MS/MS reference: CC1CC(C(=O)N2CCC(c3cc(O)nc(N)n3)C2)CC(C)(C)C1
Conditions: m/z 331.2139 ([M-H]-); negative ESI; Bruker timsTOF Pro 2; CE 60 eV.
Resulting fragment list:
LOW ABUNDANCE: m/z 93.0467, 94.0668, 107.0555, 120.0425, 133.0401, 169.1234, 179.0883
LESS ABUNDANT: m/z 94.0285, 107.0621, 136.0865, 179.0914
ABUNDANT: m/z 137.0725
